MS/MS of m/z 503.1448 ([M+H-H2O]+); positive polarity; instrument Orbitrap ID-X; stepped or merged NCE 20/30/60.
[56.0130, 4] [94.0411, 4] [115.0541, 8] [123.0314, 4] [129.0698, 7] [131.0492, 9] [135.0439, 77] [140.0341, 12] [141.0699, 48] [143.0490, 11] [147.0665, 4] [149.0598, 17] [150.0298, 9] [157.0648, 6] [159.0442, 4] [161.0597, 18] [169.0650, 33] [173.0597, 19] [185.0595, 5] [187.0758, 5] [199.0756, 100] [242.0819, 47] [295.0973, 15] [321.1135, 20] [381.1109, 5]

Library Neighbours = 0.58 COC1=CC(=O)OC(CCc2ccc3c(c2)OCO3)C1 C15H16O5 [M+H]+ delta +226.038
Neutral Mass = 520.1482
Candidate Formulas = C27H24N2O9 (-0.2 ppm), C24H29F4O4PS (+4.0 ppm), C21H25F5N6S2 (-4.1 ppm); 266 CHNOPSFCl formulas within 5 ppm
Formula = C27H24N2O9
Fragments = 321.1135 C20H17O4+; 242.0819 C14H12NO3+; 199.0756 C13H11O2+; 169.0650 C12H9O+; 135.0439 C8H7O2+
Class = Organoheterocyclic compounds > Benzodioxoles
Groups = alcohol; nitro; carbamate; benzene ring; piperidine
Smiles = O=C(Oc1ccc([N+](=O)[O-])cc1)N1CCC(C(O)(c2ccc3c(c2)OCO3)c2ccc3c(c2)OCO3)CC1
